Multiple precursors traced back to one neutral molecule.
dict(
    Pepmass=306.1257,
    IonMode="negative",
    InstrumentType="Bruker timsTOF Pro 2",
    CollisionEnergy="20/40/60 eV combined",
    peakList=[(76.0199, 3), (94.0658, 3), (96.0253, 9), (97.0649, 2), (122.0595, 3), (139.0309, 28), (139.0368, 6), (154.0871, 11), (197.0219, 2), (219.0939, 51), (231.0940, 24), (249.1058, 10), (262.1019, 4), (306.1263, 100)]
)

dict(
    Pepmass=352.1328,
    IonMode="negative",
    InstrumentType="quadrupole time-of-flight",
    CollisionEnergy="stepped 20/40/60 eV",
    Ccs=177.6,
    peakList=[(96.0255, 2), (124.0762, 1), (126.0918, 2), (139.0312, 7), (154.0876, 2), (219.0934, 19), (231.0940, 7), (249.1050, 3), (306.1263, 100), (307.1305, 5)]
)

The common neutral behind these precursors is 307.1330 from 306.1257 as [M-H]-, 307.1346 from 352.1328 as [M+HCOO]-.
1. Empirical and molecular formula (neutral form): C15H18FN3O3
2. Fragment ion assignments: from the [M-H]- precursor, 249.1058 C13H14FN2O2-, 231.0940 C13H12FN2O-, 219.0939 C12H12FN2O-, 154.0871 C8H12NO2-, 139.0309 C6H4FN2O-
3. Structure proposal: C12(C(=O)NC)CCOCC1CN(C(=O)c1ccc(F)cn1)C2
